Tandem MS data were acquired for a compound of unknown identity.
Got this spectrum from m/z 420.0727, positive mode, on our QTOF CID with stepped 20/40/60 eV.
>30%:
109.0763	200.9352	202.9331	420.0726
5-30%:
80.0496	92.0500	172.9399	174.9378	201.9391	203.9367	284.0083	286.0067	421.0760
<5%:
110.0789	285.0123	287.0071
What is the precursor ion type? [M+H]+. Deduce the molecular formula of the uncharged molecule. C19H19BrFN3O2. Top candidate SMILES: O=C(NCc1cccnc1)C1CCN(C(=O)c2ccc(Br)cc2F)CC1.
